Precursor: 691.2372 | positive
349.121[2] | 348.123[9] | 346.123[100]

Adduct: [2M+H]+
Formula: C17H19N3O3S
Precursor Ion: C34H39N6O6S2+
Instrument: Bruker timsTOF Pro 2
Collision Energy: 20 eV
Ccs: 246.0
